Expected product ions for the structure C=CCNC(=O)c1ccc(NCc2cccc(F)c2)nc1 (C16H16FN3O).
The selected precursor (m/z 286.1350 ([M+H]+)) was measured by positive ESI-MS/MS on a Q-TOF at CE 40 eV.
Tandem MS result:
83.0292 : 0.073
109.0453 : 1.000
121.0400 : 0.046
203.0982 : 0.037
Collision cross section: 172.5
